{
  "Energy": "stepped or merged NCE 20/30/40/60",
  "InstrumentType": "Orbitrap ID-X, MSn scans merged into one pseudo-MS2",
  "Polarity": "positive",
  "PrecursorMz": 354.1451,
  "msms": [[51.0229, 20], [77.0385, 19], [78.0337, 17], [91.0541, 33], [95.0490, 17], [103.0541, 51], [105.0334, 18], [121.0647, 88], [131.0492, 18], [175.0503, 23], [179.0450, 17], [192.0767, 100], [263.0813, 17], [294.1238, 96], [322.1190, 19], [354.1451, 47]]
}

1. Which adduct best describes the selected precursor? [M+H]+
2. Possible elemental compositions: C19H19N3O4 (+0.8 ppm), C12H25ClN5O3P (-1.5 ppm), C14H19F4N3O3 (+4.4 ppm); 32 CHNOPSFCl formulas within 5 ppm
3. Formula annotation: C19H19N3O4
4. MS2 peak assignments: 322.1190 C18H16N3O3+; 294.1238 C17H16N3O2+; 192.0767 C9H10N3O2+; 175.0503 C9H7N2O2+; 121.0647 C8H9O+; 103.0541 C8H7+; 91.0541 C7H7+; 77.0385 C6H5+
5. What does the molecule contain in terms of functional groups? ester, amide, methoxy, benzene ring, pyridine
6. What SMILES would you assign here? COC(=O)C(Cc1ccccc1)NC(=O)c1cc(C)nc2onc(C)c12
